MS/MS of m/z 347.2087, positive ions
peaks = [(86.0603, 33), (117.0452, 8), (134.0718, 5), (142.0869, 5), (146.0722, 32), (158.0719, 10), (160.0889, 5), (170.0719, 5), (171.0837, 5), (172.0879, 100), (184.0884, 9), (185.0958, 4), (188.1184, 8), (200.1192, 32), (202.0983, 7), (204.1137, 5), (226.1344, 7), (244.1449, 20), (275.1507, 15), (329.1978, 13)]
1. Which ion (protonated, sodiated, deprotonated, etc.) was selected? [M+H]+
2. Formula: C18H26N4O3
3. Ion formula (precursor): C18H27N4O3+
4. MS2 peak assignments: 200.1192 C12H14N3+, 172.0879 C10H10N3+, 86.0603 C4H8NO+
5. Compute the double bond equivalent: 8
6. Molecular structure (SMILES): Cc1ccnc(N2CC(COCC(=O)N(C)C)OC(C)(C)C2)c1C#N
7. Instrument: Bruker timsTOF Pro 2
8. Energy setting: 40 eV
9. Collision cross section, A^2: 182.0
